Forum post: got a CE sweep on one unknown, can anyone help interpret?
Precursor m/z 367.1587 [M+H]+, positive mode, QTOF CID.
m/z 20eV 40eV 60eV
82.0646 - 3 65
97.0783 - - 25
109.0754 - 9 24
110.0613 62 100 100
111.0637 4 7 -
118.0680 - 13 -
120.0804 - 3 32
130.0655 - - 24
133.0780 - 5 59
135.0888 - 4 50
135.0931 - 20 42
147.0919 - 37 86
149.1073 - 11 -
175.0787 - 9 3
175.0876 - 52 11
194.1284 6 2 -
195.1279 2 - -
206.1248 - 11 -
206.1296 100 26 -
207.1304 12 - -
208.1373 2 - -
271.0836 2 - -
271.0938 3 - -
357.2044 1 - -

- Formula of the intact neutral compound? C17H20F2N4O3
- Suggested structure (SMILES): Cc1c(C2C(CNC(=O)c3ccc(C(F)F)o3)CC(=O)N2C)cnn1C
